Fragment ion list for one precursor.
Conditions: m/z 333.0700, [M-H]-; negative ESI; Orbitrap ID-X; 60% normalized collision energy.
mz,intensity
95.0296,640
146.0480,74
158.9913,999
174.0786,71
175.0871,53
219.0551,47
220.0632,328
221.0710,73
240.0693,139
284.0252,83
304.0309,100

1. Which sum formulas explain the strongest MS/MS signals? 304.0309 C14H9FN2O3S-, 284.0252 C14H8N2O3S-, 95.0296 C6H4F-
2. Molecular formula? C16H15FN2O3S
3. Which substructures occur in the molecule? lactam, aniline nitrogen, sulfonamide, benzene ring, aryl fluoride
4. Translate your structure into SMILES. CCN1C(=O)Cc2cc(NS(=O)(=O)c3ccccc3F)ccc21
